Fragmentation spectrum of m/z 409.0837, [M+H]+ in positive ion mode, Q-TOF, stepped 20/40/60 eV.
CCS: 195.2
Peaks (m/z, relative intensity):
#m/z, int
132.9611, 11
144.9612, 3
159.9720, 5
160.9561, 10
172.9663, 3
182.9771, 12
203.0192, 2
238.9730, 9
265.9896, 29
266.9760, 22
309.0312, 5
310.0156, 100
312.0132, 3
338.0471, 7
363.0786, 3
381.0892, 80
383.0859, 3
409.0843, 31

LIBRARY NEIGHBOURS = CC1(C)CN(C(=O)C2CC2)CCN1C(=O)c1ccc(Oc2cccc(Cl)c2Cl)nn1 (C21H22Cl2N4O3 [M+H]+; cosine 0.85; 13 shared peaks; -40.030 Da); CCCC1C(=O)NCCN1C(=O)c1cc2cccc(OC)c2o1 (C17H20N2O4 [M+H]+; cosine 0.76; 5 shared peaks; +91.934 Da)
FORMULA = C18H18Cl2N4O3
SMILES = CCCC1C(=O)NCCN1C(=O)c1ccc(Oc2cccc(Cl)c2Cl)nn1
